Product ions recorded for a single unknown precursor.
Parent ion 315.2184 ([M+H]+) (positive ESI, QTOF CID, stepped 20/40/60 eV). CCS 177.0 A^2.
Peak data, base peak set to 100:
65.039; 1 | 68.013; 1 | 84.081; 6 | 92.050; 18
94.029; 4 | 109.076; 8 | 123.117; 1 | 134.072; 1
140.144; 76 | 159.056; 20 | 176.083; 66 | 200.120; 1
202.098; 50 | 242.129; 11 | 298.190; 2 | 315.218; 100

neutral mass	314.2107
precursor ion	C18H27N4O+
fragments	242.129 C14H16N3O+, 202.098 C11H12N3O+, 176.083 C9H10N3O+, 159.056 C9H7N2O+, 140.144 C9H18N+
diagnostic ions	84.081 = tetrahydropyridinium (piperidine type)
formula	C18H26N4O
rdbe	8
groups	secondary amine; aniline nitrogen; pyridine; piperidine; pyrimidine
smiles	Cc1ccc2nc(NC3CC(C)(C)NC(C)(C)C3)cc(=O)n2c1
